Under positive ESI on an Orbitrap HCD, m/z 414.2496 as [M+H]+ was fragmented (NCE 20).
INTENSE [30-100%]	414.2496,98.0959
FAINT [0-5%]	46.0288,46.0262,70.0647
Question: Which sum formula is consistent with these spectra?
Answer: C22H31N5O3
Question: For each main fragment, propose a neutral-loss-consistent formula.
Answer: 98.0959 C6H12N+
Question: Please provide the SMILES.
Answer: CCn1c(=O)[nH]c2cc(C(=O)N(C)C3CCN(C4CCN(C)CC4)C3)ccc2c1=O
